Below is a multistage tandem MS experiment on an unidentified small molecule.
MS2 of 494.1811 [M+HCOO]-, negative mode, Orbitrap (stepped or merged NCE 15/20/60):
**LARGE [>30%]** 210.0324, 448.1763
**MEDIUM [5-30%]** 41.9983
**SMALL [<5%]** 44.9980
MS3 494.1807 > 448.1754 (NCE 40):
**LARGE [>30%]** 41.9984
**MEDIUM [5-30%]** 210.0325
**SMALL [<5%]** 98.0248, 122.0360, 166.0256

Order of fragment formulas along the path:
C22H29ClN5O6- -(CH2O2)-> C21H27ClN5O4-
FORMULA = C21H28ClN5O4
SMILES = c1ccc(Cl)cc1C(C)(O)CNC(=O)Nc1cnn(CC(=O)N2CC(C)OC(C)C2)c1
